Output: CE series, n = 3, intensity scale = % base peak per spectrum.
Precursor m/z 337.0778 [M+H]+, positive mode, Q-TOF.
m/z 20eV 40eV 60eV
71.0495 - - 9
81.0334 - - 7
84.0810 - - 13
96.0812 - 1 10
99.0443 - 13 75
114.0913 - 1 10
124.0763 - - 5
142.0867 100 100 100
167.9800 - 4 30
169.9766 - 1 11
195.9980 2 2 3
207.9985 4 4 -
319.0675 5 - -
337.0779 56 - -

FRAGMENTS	142.0867 C7H12NO2+; 99.0443 C5H7O2+; 84.0810 C5H10N+
FORMULA	C16H17ClN2O2S
SMILES	O=C(O)C1CCCN(Cc2nc(-c3cccc(Cl)c3)cs2)C1
NAME	1-{[4-(3-chlorophenyl)-1,3-thiazol-2-yl]methyl}piperidine-3-carboxylic acid
